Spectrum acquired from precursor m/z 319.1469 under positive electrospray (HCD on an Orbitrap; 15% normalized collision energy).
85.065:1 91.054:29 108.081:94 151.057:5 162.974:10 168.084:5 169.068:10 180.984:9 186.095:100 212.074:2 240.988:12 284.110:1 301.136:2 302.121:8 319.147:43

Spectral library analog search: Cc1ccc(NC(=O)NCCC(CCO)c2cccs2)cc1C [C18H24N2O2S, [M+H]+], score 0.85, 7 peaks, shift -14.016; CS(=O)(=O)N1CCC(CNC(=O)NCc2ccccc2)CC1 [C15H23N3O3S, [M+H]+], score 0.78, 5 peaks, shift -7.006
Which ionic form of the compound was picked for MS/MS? [M+H]+
Q: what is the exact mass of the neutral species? 318.1402
Candidate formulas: C15H24FO4P (0.0 ppm), C14H20F2N2O4 (+1.6 ppm), C17H22N2O2S (-1.8 ppm), C19H23ClO2 (+3.0 ppm), C10H22N8S2 (-4.0 ppm); 24 CHNOPSFCl formulas within 5 ppm
Predicted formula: C17H22N2O2S
Can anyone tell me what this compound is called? 1-benzyl-3-(5-hydroxy-3-(thiophen-2-yl)pentyl)urea
Inferred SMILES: O=C(NCCC(CCO)c1cccs1)NCc1ccccc1
